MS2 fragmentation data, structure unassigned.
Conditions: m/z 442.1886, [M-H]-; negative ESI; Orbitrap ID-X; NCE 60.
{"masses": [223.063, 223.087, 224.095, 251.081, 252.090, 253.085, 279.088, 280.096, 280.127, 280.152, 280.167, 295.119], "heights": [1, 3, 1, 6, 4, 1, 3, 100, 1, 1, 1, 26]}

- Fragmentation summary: 295.119 C16H15N4O2-, 279.088 C15H11N4O2-, 251.081 C15H11N2O2-
- Molecular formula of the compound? C25H25N5O3
- What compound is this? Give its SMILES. COc1ccc(-c2cc3nc4c(c(=O)n3[nH]2)CCN(C(=O)Nc2ccc(C)cc2C)C4)cc1
